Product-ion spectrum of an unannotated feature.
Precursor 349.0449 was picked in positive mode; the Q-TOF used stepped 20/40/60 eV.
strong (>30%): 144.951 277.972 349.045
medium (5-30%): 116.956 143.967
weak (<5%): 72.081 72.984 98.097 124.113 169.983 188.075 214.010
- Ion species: [M+H]+
- Proposed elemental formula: C13H17ClN2O3S2
- Molecular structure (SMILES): O=C(NC1CS(=O)(=O)CC1N1CCCC1)c1ccc(Cl)s1
- Record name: 5-chloro-N-[1,1-dioxo-4-(pyrrolidin-1-yl)-1lambda6-thiolan-3-yl]thiophene-2-carboxamide
